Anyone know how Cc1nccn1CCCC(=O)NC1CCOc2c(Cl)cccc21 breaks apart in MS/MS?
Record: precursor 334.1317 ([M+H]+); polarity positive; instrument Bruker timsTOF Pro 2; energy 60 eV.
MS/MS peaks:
+ [<5%]: m/z 102.0474 [C8H6+]
++ [5-30%]: m/z 77.0388 [C6H5+] 83.0605 [C4H7N2+] 131.0500 [C9H7O+] 167.0267 [C9H8ClO+]
+++ [>30%]: m/z 86.0604 [C4H8NO+] 103.0550 [C8H7+] 132.0576 139.0316 [C8H8Cl+]
Collision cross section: 170.6
